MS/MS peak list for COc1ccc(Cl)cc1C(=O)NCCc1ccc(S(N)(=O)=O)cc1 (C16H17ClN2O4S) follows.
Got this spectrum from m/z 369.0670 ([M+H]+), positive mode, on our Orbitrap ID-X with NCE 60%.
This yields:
169.0053 Th / 1.000
103.0541 Th / 0.093
95.0489 Th / 0.056
125.9866 Th / 0.049
139.0058 Th / 0.046
129.0102 Th / 0.042
91.0540 Th / 0.041
119.0491 Th / 0.037
121.0647 Th / 0.032
113.0151 Th / 0.030
105.0697 Th / 0.028
171.9925 Th / 0.026
